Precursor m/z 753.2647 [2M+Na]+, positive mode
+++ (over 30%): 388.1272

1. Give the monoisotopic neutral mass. 365.1376
2. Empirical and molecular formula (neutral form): C20H19N3O4
3. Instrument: Bruker timsTOF Pro 2
4. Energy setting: 40 eV
5. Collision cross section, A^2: 260.2
